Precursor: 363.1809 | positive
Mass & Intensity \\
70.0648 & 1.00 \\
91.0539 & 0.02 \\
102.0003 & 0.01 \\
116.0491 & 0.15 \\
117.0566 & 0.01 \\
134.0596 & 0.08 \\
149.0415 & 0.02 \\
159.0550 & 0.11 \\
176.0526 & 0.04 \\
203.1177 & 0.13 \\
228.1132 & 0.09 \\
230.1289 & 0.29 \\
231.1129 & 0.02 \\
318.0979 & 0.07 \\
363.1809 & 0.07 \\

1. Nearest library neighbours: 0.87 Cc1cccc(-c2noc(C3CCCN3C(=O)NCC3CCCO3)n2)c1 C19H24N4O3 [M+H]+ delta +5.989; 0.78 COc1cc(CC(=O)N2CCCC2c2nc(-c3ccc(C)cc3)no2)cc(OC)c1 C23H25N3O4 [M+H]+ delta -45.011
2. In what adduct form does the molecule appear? [M+H]+
3. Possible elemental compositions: C15H29F3O4S (-0.7 ppm), C11H28FN4O6P (+1.6 ppm), C21H22N4O2 (-1.8 ppm), C18H23FN4O3 (-5.0 ppm); 34 CHNOPSFCl formulas within 5 ppm
4. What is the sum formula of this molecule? C21H22N4O2
5. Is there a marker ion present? 70.0648 = pyrrolinium (proline/pyrrolidine immonium)
6. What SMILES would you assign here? C1CCC(c2nc(-c3ccccc3C)no2)N1C(=O)Nc1ccc(C)cc1
7. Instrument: Orbitrap ID-X
8. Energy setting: NCE 15/20/60 merged
